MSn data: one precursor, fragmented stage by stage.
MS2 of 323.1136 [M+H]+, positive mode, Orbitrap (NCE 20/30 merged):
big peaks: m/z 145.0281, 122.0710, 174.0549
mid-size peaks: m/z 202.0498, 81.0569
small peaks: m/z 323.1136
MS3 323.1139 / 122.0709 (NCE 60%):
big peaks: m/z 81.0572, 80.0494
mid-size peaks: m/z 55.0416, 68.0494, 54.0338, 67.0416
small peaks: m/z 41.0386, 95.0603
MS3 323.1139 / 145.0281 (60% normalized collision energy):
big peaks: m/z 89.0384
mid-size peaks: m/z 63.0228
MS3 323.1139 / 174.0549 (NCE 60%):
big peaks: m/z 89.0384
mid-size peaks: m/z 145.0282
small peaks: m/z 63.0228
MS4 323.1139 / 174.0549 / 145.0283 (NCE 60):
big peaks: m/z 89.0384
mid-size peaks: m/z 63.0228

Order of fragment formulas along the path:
C17H15N4O3+, minus C11H7NO3 gives C6H8N3+
C17H15N4O3+, minus C8H10N4O gives C9H5O2+
C17H15N4O3+, minus C7H7N3O gives C10H8NO2+, minus CH3N gives C9H5O2+
1. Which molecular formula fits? C17H14N4O3
2. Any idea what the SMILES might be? Cn1cccc1-c1noc(CNC(=O)c2cc3ccccc3o2)n1
